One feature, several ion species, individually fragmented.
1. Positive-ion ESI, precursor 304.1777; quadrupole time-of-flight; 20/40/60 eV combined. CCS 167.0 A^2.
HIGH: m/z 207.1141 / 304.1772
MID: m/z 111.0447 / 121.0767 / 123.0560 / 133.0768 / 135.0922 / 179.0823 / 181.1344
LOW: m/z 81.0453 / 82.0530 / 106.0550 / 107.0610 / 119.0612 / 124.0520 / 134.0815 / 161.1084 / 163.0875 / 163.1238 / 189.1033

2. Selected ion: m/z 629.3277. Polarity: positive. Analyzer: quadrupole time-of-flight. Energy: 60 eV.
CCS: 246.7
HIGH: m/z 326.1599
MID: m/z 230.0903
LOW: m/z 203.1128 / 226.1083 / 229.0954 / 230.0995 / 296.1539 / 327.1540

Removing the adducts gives 303.1704 from 304.1777 as [M+H]+; 303.1692 from 629.3277 as [2M+Na]+.
Question: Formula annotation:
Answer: C15H21N5O2
Question: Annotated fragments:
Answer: from the [2M+Na]+ precursor, 326.1599 C15H21N5NaO2+, 230.0903 C10H13N3NaO2+
Question: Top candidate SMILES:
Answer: CCn1ccnc1C1OCCCC1C(=O)Nc1ccn(C)n1
